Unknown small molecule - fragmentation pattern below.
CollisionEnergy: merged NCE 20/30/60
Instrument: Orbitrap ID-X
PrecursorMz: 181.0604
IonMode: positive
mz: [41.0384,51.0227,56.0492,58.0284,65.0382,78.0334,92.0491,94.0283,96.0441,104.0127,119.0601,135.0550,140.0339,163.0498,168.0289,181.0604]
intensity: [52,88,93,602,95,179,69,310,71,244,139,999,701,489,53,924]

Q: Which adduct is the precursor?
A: [M+H]+
Q: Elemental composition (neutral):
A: C8H8N2O3
Q: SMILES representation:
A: CNC(=O)c1cccc(C(=O)O)n1
